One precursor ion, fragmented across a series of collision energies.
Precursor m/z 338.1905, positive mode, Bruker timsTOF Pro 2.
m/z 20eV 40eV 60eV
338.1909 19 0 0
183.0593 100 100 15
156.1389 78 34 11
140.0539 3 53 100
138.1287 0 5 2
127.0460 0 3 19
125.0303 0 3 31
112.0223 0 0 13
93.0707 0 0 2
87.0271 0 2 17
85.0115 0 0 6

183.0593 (C8H11N2OS+) is most intense at low collision energy but is overtaken by 140.0539 (C7H10NS+) at high collision energy.
Adduct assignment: [M+H]+. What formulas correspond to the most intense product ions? 183.0593 C8H11N2OS+; 156.1389 C9H18NO+; 140.0539 C7H10NS+; 127.0460 C6H9NS+; 125.0303 C6H7NS+; 112.0223 C5H6NS+. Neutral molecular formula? C17H27N3O2S. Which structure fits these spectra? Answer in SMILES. CCc1cnc(CCNC(=O)N2CCC(C3CCCO3)CC2)s1. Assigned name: N-[2-(5-ethyl-1,3-thiazol-2-yl)ethyl]-4-(oxolan-2-yl)piperidine-1-carboxamide.
